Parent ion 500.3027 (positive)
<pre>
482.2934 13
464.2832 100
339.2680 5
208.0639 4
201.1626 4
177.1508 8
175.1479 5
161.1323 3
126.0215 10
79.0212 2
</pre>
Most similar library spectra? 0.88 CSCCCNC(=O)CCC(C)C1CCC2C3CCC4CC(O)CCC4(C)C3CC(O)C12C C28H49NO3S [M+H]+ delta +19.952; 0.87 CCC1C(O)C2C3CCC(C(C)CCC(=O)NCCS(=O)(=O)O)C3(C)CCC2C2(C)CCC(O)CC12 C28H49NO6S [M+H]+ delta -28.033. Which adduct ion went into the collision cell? [M+H]+. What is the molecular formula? C26H45NO6S. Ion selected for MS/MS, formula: C26H46NO6S+. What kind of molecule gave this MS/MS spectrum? Steroids and steroid derivatives / Bile acids, alcohols and derivatives. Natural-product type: Terpenoids; Steroids. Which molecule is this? Taurodeoxycholic acid. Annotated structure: CC(CCC(=O)NCCS(=O)(=O)O)C1CCC2C3CCC4CC(O)CCC4(C)C3CC(O)C12C. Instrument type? Orbitrap ID-X. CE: NCE 15.
